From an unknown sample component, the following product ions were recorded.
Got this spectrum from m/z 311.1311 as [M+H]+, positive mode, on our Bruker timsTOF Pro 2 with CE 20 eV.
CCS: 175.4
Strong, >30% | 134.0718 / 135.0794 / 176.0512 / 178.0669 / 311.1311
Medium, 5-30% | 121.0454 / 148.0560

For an [M+H]+ ion, the uncharged species has mass 311.1311 - 1.0073 = 310.1238 Da.
formula_candidates=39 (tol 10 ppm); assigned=C17H15FN4O; error=+2.7 ppm; rdbe=12
Key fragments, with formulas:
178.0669 C10H9FNO+, loss of C7H7N3
176.0512 C10H7FNO+, loss of C7H9N3
148.0560 C9H7FN+, loss of C8H9N3O
134.0718 C7H8N3+, loss of C10H8FNO
These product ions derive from Fc1cccc(-c2nc(CN3CCc4cncnc4C3)co2)c1, molecular formula C17H15FN4O.
